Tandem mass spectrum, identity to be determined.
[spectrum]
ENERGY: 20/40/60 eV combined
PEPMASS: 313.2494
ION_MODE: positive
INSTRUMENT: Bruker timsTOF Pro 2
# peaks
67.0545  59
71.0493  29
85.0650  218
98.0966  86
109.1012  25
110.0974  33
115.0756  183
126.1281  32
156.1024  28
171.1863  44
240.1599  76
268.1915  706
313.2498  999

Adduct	[M+H]+
Formula	C17H32N2O3
Smiles	CC1CCCC(CCN(C)C)N1C(=O)COCC1CCCO1
